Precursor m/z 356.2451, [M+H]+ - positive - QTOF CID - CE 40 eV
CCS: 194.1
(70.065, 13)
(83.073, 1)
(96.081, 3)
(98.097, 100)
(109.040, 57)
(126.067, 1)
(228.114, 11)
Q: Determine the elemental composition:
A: C20H29N5O
Q: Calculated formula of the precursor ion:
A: C20H30N5O+
Q: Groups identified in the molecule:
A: amide, tertiary amine, benzene ring, piperidine, pyrazole
Q: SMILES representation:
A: CN1CCC(N(C)CC(NC(=O)c2cnn(C)c2)c2ccccc2)CC1
Q: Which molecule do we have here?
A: 1-methyl-N-{2-[methyl(1-methylpiperidin-4-yl)amino]-1-phenylethyl}-1H-pyrazole-4-carboxamide
